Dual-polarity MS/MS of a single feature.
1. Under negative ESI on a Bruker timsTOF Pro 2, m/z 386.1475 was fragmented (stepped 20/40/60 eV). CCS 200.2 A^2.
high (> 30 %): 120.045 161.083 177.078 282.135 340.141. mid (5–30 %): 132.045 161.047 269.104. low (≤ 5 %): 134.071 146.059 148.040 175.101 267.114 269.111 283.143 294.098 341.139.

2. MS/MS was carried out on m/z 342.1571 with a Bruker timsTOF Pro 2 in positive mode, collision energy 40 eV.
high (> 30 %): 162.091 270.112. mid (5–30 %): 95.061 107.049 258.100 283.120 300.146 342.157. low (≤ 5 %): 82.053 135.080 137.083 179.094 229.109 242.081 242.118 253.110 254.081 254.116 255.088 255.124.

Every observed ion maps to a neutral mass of 341.1493 from 386.1475 as [M+HCOO]-; 341.1498 from 342.1571 as [M+H]+.
Q: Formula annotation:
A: C17H19N5O3
Q: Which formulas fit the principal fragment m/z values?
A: from the [M+HCOO]- precursor, 340.141 C17H18N5O3-, 269.104 C14H13N4O2-, 177.078 C8H9N4O-, 161.083 C8H9N4-, 120.045 C7H6NO-
Q: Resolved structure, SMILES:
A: CCCc1cc(Oc2ccc(OCC(=O)NC)cc2)n2ncnc2n1
